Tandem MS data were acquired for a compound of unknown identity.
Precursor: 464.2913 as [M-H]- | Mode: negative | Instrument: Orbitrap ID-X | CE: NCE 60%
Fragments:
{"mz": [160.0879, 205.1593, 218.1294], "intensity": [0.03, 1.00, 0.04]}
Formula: C28H39N3O3
Enter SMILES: Cc1cc2nc(NCCCO)n(CC(=O)c3cc(C(C)(C)C)c(O)c(C(C)(C)C)c3)c2cc1C
